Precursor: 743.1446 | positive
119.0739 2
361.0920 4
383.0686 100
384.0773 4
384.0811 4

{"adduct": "[2M+Na]+", "formula": "C17H16N2O5S", "groups": "ester; amide; aniline nitrogen; sulfonamide; benzene ring", "smiles": "NC(=O)COC(=O)c1cccc(S(=O)(=O)N2CCc3ccccc32)c1", "instrument": "Bruker timsTOF Pro 2", "collision_energy": "40 eV", "ccs": "258.1"}
